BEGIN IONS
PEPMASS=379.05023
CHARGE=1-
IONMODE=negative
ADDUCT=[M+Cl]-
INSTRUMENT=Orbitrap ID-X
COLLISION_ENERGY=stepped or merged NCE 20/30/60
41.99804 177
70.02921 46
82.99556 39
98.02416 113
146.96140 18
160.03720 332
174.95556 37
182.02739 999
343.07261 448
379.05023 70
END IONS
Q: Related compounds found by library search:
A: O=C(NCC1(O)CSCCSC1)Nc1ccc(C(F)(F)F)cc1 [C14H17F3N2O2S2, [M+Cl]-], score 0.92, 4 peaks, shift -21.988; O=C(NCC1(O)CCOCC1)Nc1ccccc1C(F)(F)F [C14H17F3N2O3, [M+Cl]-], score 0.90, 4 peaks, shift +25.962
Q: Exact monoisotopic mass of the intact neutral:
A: 344.0806
Q: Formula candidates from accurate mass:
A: C15H15F3N2O2S (+0.6 ppm), C9H15ClF2N6O4 (-0.9 ppm), C15H18FO6P (-4.9 ppm); 58 CHNOPSFCl formulas within 5 ppm
Q: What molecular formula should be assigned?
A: C15H15F3N2O2S
Q: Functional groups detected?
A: alcohol; urea; benzene ring; thiophene; trifluoromethyl
Q: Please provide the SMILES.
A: CC(O)(CNC(=O)Nc1cccc(C(F)(F)F)c1)c1cccs1
